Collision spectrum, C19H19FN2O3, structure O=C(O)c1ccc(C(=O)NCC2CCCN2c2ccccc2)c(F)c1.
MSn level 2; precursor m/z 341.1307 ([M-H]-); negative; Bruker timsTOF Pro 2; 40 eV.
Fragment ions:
strong (>30%): 117.0223 [C7H3NO-]
medium (5-30%): 89.0281 131.0378 [C8H5NO-]
weak (<5%): 118.0656 [C8H8N-] 92.0499 [C6H6N-] 277.1359 88.0195 [C6H2N-] 172.0756 [C11H10NO-]
CCS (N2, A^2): 194.9
